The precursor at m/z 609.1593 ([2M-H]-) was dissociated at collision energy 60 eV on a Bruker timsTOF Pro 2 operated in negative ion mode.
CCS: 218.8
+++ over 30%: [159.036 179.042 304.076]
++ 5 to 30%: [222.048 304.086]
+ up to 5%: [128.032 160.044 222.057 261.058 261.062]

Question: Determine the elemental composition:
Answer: C12H9F2N7O
Question: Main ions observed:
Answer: 222.048 C10H6F2N3O-, 179.042 C9H5F2N2-, 159.036 C9H4FN2-
Question: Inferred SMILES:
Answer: C(=O)(NCc1nnn[nH]1)c1ccn(-c2ccc(F)cc2F)n1
